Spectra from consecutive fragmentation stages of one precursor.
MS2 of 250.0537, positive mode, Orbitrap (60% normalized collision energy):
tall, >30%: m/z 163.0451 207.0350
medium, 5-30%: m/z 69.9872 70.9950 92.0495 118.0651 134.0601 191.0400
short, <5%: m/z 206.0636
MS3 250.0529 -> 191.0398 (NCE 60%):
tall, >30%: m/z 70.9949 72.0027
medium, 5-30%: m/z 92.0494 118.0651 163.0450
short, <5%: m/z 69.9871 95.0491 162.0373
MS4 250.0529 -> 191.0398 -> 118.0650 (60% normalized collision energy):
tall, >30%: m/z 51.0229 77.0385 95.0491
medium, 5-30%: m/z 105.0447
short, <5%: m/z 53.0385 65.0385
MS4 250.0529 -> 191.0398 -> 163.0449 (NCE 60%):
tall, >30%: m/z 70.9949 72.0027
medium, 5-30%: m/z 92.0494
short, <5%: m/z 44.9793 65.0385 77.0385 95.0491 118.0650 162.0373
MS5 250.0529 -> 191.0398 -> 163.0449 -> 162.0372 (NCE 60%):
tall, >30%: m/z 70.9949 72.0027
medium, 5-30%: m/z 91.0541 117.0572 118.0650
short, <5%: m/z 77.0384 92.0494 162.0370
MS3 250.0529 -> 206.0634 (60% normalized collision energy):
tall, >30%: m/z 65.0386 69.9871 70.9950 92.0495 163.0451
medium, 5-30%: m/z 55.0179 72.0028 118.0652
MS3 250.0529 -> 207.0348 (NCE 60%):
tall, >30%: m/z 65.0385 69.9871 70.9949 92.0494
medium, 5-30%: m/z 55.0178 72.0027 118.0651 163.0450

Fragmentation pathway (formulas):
C12H12NO3S+ -(C2H3O2)-> C10H9NOS+ -(CO)-> C9H9NS+ -(H)-> C9H8NS+
C12H12NO3S+ -(CO2)-> C11H12NOS+
C12H12NO3S+ -(C2H3O)-> C10H9NO2S+
- What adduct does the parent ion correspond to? [M+H]+
- What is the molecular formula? C12H11NO3S
- Structure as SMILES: COc1cccc(-c2nc(C)c(C(=O)O)s2)c1
